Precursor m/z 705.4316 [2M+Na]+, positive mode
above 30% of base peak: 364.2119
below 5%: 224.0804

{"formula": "C19H27N5O", "fragments": "364.2119 C19H27N5NaO+", "groups": "tertiary amine; urea; benzene ring; pyrrolidine; pyrazole", "smiles": "c1ccc2c(c1)c(CCNC(=O)N1CCC3(CCN(C)C3)C1)nn2C", "instrument": "Bruker timsTOF Pro 2", "collision_energy": "60 eV", "ccs": "268.4"}
